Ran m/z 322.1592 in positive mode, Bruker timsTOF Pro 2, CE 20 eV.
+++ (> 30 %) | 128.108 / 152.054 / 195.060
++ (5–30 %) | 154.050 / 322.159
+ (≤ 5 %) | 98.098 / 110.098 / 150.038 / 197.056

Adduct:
[M+H]+
Neutral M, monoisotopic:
321.1511
Precursor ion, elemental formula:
C16H24N3O2S+
Product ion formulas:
195.060 C9H11N2OS+; 152.054 C8H10NS+; 128.108 C7H14NO+
Molecular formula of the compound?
C16H23N3O2S
Substructures:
urea; piperidine; thiazole
Structure, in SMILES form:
Cc1cnc(C(NC(=O)N2CCC3(CCO3)CC2)C2CC2)s1
